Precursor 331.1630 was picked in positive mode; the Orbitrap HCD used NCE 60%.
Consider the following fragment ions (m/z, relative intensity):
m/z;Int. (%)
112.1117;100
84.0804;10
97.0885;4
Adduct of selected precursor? [M+H]+. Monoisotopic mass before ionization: 330.1555. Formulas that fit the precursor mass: C16H21F3N2O2 (+0.6 ppm), C10H23FN4O7 (+2.0 ppm), C13H22F4N2O3 (-2.8 ppm); 24 CHNOPSFCl formulas within 5 ppm. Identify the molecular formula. C16H21F3N2O2. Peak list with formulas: 112.1117 C7H14N+; 97.0885 C6H11N+; 84.0804 C5H10N+. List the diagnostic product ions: 84.0804 = tetrahydropyridinium (piperidine type). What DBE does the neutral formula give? 6. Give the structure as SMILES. CC1(C)CCCNC1C(=O)NCc1ccccc1OC(F)(F)F.
